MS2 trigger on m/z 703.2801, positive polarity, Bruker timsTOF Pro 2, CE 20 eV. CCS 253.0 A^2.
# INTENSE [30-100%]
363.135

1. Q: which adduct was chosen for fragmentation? [2M+Na]+
2. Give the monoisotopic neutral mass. 340.1457
3. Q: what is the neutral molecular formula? C16H24N2O4S
4. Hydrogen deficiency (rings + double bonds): 6
